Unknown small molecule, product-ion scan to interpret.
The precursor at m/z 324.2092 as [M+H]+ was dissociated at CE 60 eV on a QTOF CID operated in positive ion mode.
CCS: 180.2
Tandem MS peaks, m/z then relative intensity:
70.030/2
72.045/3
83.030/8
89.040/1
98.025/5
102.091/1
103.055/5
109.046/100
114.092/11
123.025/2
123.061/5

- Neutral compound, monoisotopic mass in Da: 323.2009
- What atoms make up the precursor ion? C17H27FN3O2+
- Give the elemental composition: C17H26FN3O2
- Ring/double-bond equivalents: 6
- Structure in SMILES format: CC(C)NC(=O)CCNC(=O)NCC(C)(C)c1ccccc1F
